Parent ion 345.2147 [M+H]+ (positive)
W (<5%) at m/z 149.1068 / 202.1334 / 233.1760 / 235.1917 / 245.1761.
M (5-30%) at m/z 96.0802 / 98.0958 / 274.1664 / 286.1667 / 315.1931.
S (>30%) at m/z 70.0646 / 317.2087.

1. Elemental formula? C16H24N8O
2. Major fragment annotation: 98.0958 C6H12N+, 96.0802 C6H10N+, 70.0646 C4H8N+
3. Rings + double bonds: 9
4. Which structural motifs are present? amide; tertiary amine; piperidine; imidazole
5. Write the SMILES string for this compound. Cc1nc(C2CCN(C)CC2)c2n1CCN(C(=O)Cn1cnnn1)C2
6. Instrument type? Orbitrap ID-X
7. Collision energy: 30% (normalized)
